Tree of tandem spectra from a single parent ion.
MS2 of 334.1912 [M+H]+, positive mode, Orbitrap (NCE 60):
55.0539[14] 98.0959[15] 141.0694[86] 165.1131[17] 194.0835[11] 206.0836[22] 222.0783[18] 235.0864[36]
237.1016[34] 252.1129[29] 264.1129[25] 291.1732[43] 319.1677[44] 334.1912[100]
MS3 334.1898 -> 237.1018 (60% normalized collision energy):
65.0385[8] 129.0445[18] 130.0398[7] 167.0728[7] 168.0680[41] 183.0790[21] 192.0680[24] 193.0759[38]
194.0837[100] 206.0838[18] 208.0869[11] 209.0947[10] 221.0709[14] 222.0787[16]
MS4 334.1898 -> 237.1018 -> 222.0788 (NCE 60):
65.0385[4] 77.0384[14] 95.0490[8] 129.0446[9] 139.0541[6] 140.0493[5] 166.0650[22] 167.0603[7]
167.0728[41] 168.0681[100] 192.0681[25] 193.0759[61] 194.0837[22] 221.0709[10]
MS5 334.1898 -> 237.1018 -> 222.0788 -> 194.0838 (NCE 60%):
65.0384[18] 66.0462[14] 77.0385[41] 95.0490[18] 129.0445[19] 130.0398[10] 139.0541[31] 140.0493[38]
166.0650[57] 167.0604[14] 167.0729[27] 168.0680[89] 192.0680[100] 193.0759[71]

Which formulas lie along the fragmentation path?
C21H24N3O+ -(C6H11N)-> C15H13N2O+ -(CH3)-> C14H10N2O+ -(CO)-> C13H10N2+
1. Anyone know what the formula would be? C21H23N3O
2. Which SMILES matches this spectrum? COc1ccc(-c2nc(N3CCCC(C)C3)c3ccccc3n2)cc1
